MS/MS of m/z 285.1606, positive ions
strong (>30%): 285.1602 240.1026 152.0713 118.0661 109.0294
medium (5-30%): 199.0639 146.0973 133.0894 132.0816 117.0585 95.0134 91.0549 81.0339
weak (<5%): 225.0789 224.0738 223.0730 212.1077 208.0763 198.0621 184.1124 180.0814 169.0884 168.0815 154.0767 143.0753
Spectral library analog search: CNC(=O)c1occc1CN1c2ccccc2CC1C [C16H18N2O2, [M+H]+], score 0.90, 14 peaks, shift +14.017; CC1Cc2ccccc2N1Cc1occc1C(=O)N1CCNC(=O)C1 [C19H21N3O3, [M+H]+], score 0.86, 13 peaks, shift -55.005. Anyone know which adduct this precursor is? [M+H]+. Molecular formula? C17H20N2O2. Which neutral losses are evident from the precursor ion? C2H7N (dimethylamine or ethylamine) to 240.1026. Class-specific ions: 91.0549 = benzyl/tropylium. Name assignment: N-ethyl-2-[(2-methyl-2,3-dihydro-1H-indol-1-yl)methyl]furan-3-carboxamide. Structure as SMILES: CCNC(=O)c1ccoc1CN1c2ccccc2CC1C. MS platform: Bruker timsTOF Pro 2. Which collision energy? 20/40/60 eV combined. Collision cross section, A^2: 164.6.
